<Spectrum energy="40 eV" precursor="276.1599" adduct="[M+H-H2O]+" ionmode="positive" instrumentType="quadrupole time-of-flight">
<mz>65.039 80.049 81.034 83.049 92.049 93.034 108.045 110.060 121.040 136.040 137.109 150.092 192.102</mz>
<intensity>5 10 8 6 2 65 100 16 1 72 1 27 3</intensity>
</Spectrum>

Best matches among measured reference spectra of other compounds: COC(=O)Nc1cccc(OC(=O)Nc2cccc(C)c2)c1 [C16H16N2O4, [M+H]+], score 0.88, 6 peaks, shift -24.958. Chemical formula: C16H23NO4. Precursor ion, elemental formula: C16H22NO3+. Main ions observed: 136.040 C7H6NO2+, 108.045 C6H6NO+, 93.034 C6H5O+. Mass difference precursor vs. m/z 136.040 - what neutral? C9H16O. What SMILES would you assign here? OC(=O)C(C)(C)CC(=O)Nc1cccc(OC(C)CC)c1.
